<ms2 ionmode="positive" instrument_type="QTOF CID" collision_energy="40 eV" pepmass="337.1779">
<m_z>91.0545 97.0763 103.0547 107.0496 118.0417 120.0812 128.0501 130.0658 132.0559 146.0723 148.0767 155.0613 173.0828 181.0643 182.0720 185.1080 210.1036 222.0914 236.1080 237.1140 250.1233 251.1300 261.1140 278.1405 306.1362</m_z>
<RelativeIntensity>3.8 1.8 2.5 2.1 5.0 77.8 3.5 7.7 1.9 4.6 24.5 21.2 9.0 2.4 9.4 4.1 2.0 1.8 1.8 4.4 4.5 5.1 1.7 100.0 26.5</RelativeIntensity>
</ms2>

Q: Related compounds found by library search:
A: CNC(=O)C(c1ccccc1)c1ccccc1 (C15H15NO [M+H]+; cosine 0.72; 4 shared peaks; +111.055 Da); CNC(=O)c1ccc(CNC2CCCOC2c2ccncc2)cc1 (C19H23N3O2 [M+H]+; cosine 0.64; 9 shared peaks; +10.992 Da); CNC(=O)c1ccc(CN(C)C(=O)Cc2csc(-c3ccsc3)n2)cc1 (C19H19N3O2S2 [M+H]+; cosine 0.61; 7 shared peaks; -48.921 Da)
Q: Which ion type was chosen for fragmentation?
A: [M+H]+
Q: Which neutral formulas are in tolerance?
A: C15H29FN2OS2 (+0.3 ppm), C18H20N6O (+2.3 ppm), C14H25FN2O6 (+2.9 ppm), C13H20F4N6 (+6.1 ppm); 39 CHNOPSFCl formulas within 10 ppm
Q: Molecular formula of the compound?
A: C18H20N6O
Q: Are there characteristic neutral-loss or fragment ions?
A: 91.0545 = benzyl/tropylium
Q: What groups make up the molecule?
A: amide; benzene ring; pyrazole
Q: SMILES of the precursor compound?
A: c1(-n2nc(C)cc2C)cncc(NCc2ccc(C(=O)NC)cc2)n1
